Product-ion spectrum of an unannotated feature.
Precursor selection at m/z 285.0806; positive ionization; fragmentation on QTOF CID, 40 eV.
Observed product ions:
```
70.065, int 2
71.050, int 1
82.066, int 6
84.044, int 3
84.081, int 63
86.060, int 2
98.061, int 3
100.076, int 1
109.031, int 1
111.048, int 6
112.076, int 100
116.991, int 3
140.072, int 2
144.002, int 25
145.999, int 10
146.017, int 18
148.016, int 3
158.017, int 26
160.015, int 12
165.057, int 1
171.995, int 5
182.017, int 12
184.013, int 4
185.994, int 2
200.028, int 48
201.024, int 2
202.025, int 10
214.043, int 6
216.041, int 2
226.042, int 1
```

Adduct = [M+H]+
Formula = C13H14ClFN2O2
Smiles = CN1CC(C(=O)Nc2ccc(F)c(Cl)c2)CCC1=O
